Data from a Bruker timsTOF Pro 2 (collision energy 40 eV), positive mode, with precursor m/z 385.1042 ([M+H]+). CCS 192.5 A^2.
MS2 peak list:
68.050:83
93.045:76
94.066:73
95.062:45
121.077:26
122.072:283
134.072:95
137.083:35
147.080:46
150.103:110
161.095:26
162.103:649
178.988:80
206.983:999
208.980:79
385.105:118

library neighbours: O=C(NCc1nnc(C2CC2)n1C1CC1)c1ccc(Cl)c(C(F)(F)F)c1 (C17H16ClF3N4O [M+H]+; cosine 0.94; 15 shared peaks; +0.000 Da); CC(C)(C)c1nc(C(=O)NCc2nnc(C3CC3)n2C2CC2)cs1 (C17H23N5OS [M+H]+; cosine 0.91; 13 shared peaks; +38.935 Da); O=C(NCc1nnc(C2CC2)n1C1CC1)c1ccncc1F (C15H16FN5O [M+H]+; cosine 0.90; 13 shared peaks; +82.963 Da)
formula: C17H16ClF3N4O
fragments: 206.983 C8H3ClF3O+, 178.988 C7H3ClF3+
groups: amide, benzene ring, trifluoromethyl, aryl chloride
smiles: O=C(NCc1nnc(C2CC2)n1C1CC1)c1cc(Cl)cc(C(F)(F)F)c1
name: 3-chloro-N-[(4,5-dicyclopropyl-4H-1,2,4-triazol-3-yl)methyl]-5-(trifluoromethyl)benzamide
